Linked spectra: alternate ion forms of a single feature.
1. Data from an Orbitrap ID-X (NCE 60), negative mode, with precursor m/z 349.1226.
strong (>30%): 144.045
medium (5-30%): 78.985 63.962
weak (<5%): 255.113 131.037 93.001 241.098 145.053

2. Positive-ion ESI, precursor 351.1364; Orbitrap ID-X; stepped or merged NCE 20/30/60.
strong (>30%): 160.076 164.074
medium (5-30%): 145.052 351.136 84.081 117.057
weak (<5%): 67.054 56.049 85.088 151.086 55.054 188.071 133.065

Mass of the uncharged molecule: 350.1299 from 349.1226 as [M-H]-, 350.1291 from 351.1364 as [M+H]+.
Q: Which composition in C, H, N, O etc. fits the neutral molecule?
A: C17H22N2O4S
Q: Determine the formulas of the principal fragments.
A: from the [M+H]+ precursor, 164.074 C6H14NO2S+, 160.076 C10H10NO+, 145.052 C9H7NO+, 117.057 C8H7N+, 84.081 C5H10N+
Q: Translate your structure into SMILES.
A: COc1ccc2[nH]cc(CC(=O)N3CCC(CS(C)(=O)=O)C3)c2c1
